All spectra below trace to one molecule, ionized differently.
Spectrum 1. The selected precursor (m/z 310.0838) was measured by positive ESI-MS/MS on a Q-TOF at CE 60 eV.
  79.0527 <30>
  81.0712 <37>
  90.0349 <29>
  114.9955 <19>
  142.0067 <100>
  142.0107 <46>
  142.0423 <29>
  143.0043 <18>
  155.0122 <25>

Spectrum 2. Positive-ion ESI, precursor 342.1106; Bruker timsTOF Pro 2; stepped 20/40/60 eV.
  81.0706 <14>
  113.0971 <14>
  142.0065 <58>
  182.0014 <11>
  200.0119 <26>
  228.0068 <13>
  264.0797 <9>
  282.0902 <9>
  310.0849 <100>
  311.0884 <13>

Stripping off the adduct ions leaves 341.1027 from 310.0838 as [M+H-CH3OH]+; 341.1033 from 342.1106 as [M+H]+.
1. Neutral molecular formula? C16H20ClNO5
2. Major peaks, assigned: from the [M+H-CH3OH]+ precursor, 142.0423 C7H9ClN+, 142.0067 C6H5ClNO+, 90.0349 C6H4N+, 81.0712 C6H9+, 79.0527 C6H7+
3. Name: 2-[2-chloro-4-(1-methoxycyclohexaneamido)phenoxy]acetic acid
4. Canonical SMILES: OC(=O)COc1ccc(NC(=O)C2(OC)CCCCC2)cc1Cl
